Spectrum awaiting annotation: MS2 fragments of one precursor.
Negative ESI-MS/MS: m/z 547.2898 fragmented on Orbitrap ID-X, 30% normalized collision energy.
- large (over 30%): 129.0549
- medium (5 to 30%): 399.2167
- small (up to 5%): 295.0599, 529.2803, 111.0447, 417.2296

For [M-H]- the neutral molecule weighs 547.2898 + 1.0073 = 548.2971.
Got 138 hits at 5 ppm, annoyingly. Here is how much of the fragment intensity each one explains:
C27H36N10O3 -0.2 ppm, 96%
C29H47F3O2S2 +0.2 ppm, 96%
C30H44O9 -2.7 ppm, 95%
Coverage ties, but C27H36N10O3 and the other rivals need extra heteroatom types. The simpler C30H44O9 is right (-2.7 ppm; RDBE 9).
Observed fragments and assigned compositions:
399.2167 C24H31O5-, loss of C6H12O4
129.0549 C6H9O3-, loss of C24H34O6
Observed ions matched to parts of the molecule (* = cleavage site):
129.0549 *CC(=O)CC(C)C(=O)O
Name: 20-Hydroxylganoderic acid G; Formula: C30H44O9; SMILES: CC(CC(=O)CC(C)(O)C1CC(=O)C2(C)C3=C(C(=O)C(O)C12C)C1(C)CCC(O)C(C)(C)C1CC3O)C(=O)O
Which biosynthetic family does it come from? Terpenoids / Triterpenoids
Which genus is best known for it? Ganoderma
